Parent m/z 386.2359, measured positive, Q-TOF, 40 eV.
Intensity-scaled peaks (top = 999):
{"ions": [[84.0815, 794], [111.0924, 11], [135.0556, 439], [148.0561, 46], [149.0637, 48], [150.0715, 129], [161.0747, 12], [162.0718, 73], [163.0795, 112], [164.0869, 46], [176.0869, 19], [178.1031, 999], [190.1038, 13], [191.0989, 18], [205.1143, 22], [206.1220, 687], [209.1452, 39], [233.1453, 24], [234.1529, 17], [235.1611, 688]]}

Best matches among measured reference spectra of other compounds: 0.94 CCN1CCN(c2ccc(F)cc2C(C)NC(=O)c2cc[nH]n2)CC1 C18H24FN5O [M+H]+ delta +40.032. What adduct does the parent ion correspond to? [M+H]+. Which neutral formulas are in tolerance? C21H28FN5O (+2.2 ppm), C21H36FNS2 (+3.4 ppm), C17H37Cl2N3O2 (+6.1 ppm); 41 CHNOPSFCl formulas within 10 ppm. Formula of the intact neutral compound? C21H28FN5O. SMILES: CCN1CCN(c2ccc(F)cc2C(C)NC(=O)c2n[nH]c3c2CCC3)CC1.
